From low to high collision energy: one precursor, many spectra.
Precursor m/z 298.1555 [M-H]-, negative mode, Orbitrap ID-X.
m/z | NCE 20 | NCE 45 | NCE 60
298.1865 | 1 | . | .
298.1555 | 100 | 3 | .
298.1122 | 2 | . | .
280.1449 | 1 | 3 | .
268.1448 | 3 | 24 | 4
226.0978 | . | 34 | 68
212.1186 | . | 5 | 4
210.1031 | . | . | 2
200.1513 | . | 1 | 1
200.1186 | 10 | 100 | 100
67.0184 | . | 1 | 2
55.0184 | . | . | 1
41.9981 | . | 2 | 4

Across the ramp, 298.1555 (C17H20N3O2-) is the base peak at the low end and 200.1186 (C12H14N3-) at the high end.
Fragments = 268.1448 C16H18N3O-; 226.0978 C13H12N3O-; 200.1186 C12H14N3-
Formula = C17H21N3O2
Smiles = Cc1cc(C)c(-c2cc(NC(=O)C3CCOC3)n[nH]2)cc1C
